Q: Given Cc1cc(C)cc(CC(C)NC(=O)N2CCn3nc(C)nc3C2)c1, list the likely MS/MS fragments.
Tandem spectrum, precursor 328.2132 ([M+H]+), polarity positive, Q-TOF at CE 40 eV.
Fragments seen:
peaks:
  91.054: 35  # C7H7+
  105.070: 49  # C8H9+
  119.086: 1000  # C9H11+
  124.051: 48
  137.082: 35  # C6H9N4+
  139.098: 126  # C6H11N4+
  147.117: 53  # C11H15+
  165.078: 110  # C7H9N4O+
  182.104: 34  # C7H12N5O+
CCS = 175.9
